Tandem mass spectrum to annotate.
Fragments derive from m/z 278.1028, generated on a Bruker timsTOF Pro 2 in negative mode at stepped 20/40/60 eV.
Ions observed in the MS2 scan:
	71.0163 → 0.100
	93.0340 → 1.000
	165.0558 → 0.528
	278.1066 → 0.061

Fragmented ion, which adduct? [M-H]-
State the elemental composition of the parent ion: C14H16NO5-
What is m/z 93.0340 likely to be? C6H5O-
Best-fit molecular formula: C14H17NO5
Substructures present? carboxylic acid; amide; benzene ring; morpholine
SMILES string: CC(Oc1ccccc1)C(=O)N1CCOCC1C(=O)O
